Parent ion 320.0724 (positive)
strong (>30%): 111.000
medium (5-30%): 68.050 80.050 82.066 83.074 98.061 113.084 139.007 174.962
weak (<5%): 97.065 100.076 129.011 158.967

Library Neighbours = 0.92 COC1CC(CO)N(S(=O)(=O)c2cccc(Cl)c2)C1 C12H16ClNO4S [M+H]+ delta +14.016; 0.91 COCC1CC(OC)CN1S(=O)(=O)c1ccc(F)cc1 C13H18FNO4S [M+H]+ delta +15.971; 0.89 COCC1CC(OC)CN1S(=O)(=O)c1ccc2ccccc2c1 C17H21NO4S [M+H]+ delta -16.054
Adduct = [M+H]+
Candidate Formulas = C13H18ClNO4S (+1.9 ppm), C11H11F6NO3 (+2.5 ppm), C22H9NO2 (+5.6 ppm), C9H16F2NO7P (+5.9 ppm), C13H19Cl2N3S (-8.0 ppm); 73 CHNOPSFCl formulas within 10 ppm
Formula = C13H18ClNO4S
Fragments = 174.962 C6H4ClO2S+, 113.084 C6H11NO+, 111.000 C6H4Cl+, 98.061 C5H8NO+, 80.050 C5H6N+
Smiles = COCC1CC(OC)CN1S(=O)(=O)c1cccc(Cl)c1
Instrument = Bruker timsTOF Pro 2
Collision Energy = 40 eV
Ccs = 162.4
